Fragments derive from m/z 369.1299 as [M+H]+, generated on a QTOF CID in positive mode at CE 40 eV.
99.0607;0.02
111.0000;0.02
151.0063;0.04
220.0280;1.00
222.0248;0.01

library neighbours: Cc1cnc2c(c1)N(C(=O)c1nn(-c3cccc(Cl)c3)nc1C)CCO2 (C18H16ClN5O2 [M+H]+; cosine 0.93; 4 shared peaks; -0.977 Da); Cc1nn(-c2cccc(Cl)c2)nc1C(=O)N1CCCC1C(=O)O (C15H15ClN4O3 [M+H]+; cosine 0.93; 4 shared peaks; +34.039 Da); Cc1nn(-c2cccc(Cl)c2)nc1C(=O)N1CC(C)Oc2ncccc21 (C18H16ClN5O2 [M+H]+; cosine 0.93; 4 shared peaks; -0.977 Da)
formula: C17H19ClF2N4O
fragments: 220.0280 C10H7ClN3O+
groups: amide, benzene ring, aryl chloride
name: 2-(3-chlorophenyl)-N-(4,4-difluorocyclohexyl)-N,5-dimethyl-2H-1,2,3-triazole-4-carboxamide
smiles: Cc1nn(-c2cccc(Cl)c2)nc1C(=O)N(C)C1CCC(F)(F)CC1
